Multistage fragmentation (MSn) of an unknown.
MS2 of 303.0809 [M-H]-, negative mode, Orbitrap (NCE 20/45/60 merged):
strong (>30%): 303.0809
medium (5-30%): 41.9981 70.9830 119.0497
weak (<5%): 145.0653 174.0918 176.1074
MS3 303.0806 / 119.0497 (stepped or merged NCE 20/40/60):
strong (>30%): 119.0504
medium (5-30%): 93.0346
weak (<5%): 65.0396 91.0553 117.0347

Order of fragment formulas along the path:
C15H15N2O3S-, minus C7H8N2O2S gives C8H7O-
Q: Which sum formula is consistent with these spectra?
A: C15H16N2O3S
Q: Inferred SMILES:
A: O=C(c1csc(=O)[nH]1)N1CCC(c2ccc(O)cc2)CC1
